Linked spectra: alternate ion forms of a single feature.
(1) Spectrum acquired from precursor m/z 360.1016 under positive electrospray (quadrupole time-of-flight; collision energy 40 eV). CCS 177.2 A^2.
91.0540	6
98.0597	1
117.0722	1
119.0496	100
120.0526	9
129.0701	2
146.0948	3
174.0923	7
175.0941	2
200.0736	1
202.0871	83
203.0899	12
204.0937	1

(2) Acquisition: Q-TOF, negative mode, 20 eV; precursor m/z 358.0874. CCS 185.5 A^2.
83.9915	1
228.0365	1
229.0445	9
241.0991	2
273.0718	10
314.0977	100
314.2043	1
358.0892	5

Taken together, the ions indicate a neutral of 359.0943 from 360.1016 as [M+H]+; 359.0947 from 358.0874 as [M-H]-.
Deduce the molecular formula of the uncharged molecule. C17H17N3O4S. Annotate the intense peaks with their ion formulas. from the [M-H]- precursor, 314.0977 C16H16N3O2S-, 229.0445 C12H9N2OS-. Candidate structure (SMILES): O=C(NCc1nc(C(=O)O)cs1)c1cccc(CN2CCCC2=O)c1.
